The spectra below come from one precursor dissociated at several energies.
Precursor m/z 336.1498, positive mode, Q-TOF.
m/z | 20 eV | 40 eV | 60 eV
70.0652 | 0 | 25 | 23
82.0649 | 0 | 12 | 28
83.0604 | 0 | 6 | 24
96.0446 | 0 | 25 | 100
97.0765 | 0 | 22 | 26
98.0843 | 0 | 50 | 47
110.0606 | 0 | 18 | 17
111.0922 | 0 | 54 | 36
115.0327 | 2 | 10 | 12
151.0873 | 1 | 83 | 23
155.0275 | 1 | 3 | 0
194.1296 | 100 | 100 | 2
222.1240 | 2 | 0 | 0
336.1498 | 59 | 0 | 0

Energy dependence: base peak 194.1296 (C10H16N3O+) at low CE -> 96.0446 (C5H6NO+) at high CE.
adduct: [M+H]+
fragments: 194.1296 C10H16N3O+, 151.0873 C8H11N2O+, 115.0327 C4H7N2S+, 111.0922 C6H11N2+, 110.0606 C6H8NO+, 98.0843 C5H10N2+, 97.0765 C5H9N2+, 96.0446 C5H6NO+
formula: C15H21N5O2S
smiles: Cc1cc(CN2CCN(CC(=O)Nc3nc(C)cs3)CC2)on1
